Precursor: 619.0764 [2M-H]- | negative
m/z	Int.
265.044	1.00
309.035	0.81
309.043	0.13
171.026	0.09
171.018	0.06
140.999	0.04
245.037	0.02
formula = C13H11FN2O4S
fragments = 309.035 C13H10FN2O4S-
rdbe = 9
groups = carboxylic acid; sulfonamide; benzene ring; pyridine; aryl fluoride
smiles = O=C(O)c1ccc(F)c(S(=O)(=O)NCc2ccccn2)c1
name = 4-fluoro-3-{[(pyridin-2-yl)methyl]sulfamoyl}benzoic acid
instrument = Bruker timsTOF Pro 2
collision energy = 40 eV
ccs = 223.5
